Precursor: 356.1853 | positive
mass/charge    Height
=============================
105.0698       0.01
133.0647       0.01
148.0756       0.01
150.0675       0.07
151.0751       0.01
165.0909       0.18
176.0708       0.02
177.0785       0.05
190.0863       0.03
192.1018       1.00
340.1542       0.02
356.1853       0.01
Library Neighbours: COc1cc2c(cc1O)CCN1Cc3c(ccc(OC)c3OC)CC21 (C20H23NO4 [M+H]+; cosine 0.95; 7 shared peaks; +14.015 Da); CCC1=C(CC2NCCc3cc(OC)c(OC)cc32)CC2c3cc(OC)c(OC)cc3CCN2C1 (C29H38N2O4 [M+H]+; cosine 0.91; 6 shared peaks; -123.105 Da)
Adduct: [M+H]+
Formula: C21H25NO4
Fragments: 192.1018 C11H14NO2+; 165.0909 C10H13O2+; 150.0675 C9H10O2+
Smiles: O(C)c1c(OC)ccc2c1CN1CCc3cc(OC)c(OC)cc3C1C2
Name: Rotundine
Instrument: Orbitrap ID-X
Collision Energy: 45% (normalized)
